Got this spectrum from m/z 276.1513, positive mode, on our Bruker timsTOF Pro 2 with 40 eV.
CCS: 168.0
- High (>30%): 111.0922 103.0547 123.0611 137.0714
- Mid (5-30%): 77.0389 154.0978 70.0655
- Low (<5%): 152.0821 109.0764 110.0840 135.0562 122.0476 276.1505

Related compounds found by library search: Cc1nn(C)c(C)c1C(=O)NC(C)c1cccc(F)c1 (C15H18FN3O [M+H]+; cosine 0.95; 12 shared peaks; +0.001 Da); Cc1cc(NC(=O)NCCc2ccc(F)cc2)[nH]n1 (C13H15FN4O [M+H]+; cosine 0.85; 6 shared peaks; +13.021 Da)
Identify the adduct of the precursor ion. [M+H]+
Possible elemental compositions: C15H18FN3O (+2.3 ppm), C13H23FNO2P (-3.7 ppm), C14H23ClFNO (-4.3 ppm), C12H22FN3OS (-10.0 ppm); 13 CHNOPSFCl formulas within 10 ppm
What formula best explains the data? C15H18FN3O
Characteristic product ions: 77.0389 = phenyl
Functional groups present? amide; benzene ring; pyrazole; aryl fluoride
Report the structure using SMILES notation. Cc1nn(C)c(C)c1C(=O)NC(C)c1ccccc1F
